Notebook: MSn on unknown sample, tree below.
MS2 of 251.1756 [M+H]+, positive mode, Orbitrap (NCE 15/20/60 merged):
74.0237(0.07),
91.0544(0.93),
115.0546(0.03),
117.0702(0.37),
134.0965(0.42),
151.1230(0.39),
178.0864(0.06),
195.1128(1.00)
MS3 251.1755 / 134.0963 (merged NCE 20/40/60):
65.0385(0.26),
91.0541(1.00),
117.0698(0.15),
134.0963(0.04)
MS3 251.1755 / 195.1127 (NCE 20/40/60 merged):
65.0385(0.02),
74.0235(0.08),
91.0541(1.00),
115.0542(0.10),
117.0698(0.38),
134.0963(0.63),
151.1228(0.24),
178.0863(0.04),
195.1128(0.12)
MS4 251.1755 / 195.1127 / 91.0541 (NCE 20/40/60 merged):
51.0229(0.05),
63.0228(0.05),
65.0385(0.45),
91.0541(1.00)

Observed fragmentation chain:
C14H23N2O2+, minus C5H11NO2 gives C9H12N+
C14H23N2O2+, minus C4H8 gives C10H15N2O2+, minus C3H8N2O2 gives C7H7+
Question: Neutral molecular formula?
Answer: C14H22N2O2
Question: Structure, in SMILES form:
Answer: CC(C)(C)OC(=O)NCC(N)Cc1ccccc1
